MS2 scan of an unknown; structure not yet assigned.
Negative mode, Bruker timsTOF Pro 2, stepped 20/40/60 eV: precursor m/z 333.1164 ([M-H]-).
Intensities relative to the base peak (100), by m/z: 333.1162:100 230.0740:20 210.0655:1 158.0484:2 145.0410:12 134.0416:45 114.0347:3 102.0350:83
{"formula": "C19H15FN4O", "smiles": "N#Cc1ccc(C(=O)NCCc2ccn(-c3ccc(F)cc3)n2)cc1", "name": "4-cyano-N-{2-[1-(4-fluorophenyl)-1H-pyrazol-3-yl]ethyl}benzamide"}
